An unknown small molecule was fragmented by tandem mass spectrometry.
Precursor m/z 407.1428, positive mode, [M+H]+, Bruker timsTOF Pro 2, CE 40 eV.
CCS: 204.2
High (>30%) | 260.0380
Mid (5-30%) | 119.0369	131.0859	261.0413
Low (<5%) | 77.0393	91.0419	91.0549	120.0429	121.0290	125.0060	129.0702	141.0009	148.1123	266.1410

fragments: 260.0380 C13H10NO3S+; 141.0009 C6H5O2S+; 131.0859 C10H11+; 119.0369 C7H5NO+; 91.0549 C7H7+
diagnostic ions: 91.0549 = benzyl/tropylium, 77.0393 = phenyl
formula: C23H22N2O3S
rdbe: 14
groups: amide, aniline nitrogen, sulfonamide, benzene ring, pyrrolidine
smiles: O=C(c1ccc(NS(=O)(=O)c2ccccc2)cc1)N1CCCC1c1ccccc1
